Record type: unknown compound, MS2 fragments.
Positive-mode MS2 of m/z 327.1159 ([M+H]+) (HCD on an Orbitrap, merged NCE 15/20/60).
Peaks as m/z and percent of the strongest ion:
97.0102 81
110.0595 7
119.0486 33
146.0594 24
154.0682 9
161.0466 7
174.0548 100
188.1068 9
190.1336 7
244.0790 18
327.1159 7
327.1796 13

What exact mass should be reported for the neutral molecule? 326.1089
Can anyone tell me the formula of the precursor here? C18H19N2O2S+
Formula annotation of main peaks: 174.0548 C10H8NO2+; 161.0466 C9H7NO2+; 154.0682 C8H12NS+; 146.0594 C9H8NO+; 97.0102 C5H5S+
Assignment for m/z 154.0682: C8H12NS+
Neutral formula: C18H18N2O2S
Detected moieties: amide, methoxy, benzene ring, indole, thiophene
Structure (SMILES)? COc1ccc2cc(C(=O)N(Cc3ccsc3)C3CC3)[nH]c2c1
